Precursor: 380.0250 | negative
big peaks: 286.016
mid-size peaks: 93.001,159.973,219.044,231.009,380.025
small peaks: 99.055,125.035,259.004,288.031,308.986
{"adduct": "[M-H]-", "candidate_formulas": "C13H17Cl2N3O4S (+1.6 ppm), C12H5F6N5O3 (+6.9 ppm), C9H12F4N3O7P (-6.9 ppm), C8H15Cl2F2N7O2S (-7.9 ppm); 172 CHNOPSFCl formulas within 10 ppm", "formula": "C13H17Cl2N3O4S", "precursor_ion": "C13H16Cl2N3O4S-", "smiles": "CCS(=O)(=O)NCC(=O)N(C)CC(=O)Nc1ccc(Cl)c(Cl)c1", "name": "N-{[(3,4-dichlorophenyl)carbamoyl]methyl}-2-ethanesulfonamido-N-methylacetamide", "instrument": "Bruker timsTOF Pro 2", "collision_energy": "20 eV", "ccs": "191.1"}
